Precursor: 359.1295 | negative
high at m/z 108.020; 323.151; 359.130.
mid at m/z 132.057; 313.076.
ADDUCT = [M+Cl]-
CANDIDATE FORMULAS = C17H25ClN2O2 (-1.1 ppm), C12H26Cl2N6 (+1.5 ppm), C11H20N10S (+2.4 ppm), C18H20N4O2 (+4.5 ppm), C14H26ClFN2O3 (-4.6 ppm); 15 CHNOPSFCl formulas within 5 ppm
FORMULA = C18H20N4O2
PRECURSOR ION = C18H20ClN4O2-
SMILES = O=C(Cn1ccc2ccccc21)Nc1cnn(C2CCOCC2)c1
INSTRUMENT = Orbitrap ID-X
COLLISION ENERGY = merged NCE 15/20/60
